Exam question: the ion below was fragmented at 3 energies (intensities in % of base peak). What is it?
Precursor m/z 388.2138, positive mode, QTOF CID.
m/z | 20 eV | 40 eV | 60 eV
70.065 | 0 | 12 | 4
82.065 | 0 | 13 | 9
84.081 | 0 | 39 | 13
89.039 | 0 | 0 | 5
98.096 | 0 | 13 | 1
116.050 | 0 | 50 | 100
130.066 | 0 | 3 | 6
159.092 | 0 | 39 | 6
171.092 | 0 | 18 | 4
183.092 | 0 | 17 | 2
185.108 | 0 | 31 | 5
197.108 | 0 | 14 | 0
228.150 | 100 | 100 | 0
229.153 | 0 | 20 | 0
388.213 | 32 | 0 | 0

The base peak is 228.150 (C14H18N3+) when the collision energy is low and 116.050 (C8H6N+) when it is high.
Adduct	[M+H]+
Formula	C23H25N5O
Smiles	c1cc(CN2CCCN(Cc3nc(-c4cccc(C)c4)no3)CC2)ccc1C#N
